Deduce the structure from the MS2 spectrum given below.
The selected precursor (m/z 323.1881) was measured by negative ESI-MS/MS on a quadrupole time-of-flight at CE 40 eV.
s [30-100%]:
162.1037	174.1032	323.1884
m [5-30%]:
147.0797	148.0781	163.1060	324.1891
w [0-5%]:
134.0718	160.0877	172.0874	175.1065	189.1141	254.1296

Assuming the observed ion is [M-H]-, M is 323.1881 + 1.0073 = 324.1954 Da.
For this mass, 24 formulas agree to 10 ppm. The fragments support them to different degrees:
C19H24N4O +1.1 ppm, 93%
C17H29N2O2P -4.0 ppm, 93%
C18H29ClN2O -4.5 ppm, 93%
Result: C19H24N4O (+1.1 ppm, RDBE 10). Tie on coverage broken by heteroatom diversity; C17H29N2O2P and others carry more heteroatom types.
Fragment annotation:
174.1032 C10H12N3-, loss of C9H11NO
162.1037 C9H12N3-, loss of C10H11NO
148.0781 C9H10NO-, loss of C10H13N3
147.0797 C10H11O-, loss of C9H12N4
Fragment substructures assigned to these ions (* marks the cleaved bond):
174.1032 *CCC(CC*)c1n[nH]c(C2CC2)n1
148.0781 *N(*)C(=O)c1cc(C)cc(C)c1
The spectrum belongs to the C19H24N4O compound C1CN(C(=O)c2cc(C)cc(C)c2)CCC1c1n[nH]c(C2CC2)n1.
